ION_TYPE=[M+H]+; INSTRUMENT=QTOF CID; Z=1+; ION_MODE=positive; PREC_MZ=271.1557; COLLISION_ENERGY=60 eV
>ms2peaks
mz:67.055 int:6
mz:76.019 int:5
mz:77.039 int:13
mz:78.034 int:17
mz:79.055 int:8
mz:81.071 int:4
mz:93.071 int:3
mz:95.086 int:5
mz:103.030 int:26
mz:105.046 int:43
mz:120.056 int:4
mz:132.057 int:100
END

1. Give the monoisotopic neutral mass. 270.1481
2. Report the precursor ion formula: C15H19N4O+
3. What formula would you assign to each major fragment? 132.057 C7H6N3+; 103.030 C6H3N2+; 95.086 C7H11+; 79.055 C6H7+; 78.034 C5H4N+; 77.039 C6H5+; 76.019 C5H2N+; 67.055 C5H7+
4. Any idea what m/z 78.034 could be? C5H4N+
5. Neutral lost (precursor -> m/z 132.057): C8H13NO
6. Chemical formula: C15H18N4O
7. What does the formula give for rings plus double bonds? 9
8. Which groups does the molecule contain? amide, pyridine, imidazole
9. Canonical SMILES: O=C(NCc1nc2cccnc2[nH]1)C1CC12CCCC2
10. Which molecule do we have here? N-({3H-imidazo[4,5-b]pyridin-2-yl}methyl)spiro[2.4]heptane-1-carboxamide
